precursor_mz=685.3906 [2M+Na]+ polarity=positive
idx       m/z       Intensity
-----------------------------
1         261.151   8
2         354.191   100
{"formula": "C17H25N5O2", "instrument": "Bruker timsTOF Pro 2", "collision_energy": "20/40/60 eV combined", "ccs": "291.9"}
